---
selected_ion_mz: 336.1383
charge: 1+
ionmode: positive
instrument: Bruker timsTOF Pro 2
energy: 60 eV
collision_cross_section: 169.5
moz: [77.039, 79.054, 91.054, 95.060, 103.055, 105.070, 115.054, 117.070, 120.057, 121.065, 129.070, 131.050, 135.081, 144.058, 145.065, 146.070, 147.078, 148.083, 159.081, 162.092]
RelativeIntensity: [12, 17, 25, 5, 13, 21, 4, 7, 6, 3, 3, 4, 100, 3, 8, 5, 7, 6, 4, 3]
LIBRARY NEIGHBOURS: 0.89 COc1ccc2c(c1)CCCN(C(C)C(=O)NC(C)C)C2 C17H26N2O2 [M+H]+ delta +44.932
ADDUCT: [M+H]+
NEUTRAL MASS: 335.1304
CANDIDATE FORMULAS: C16H21N3O3S (+2.0 ppm), C9H24ClFN5O3P (+6.2 ppm), C12H17N9OS (+10.0 ppm); 59 CHNOPSFCl formulas within 10 ppm
FORMULA: C16H21N3O3S
NAME: 1-[(1,2-dimethyl-1H-imidazol-4-yl)sulfonyl]-8-methoxy-2,3,4,5-tetrahydro-1H-1-benzazepine
SMILES: COc1ccc2c(c1)N(S(=O)(=O)c1cn(C)c(C)n1)CCCC2
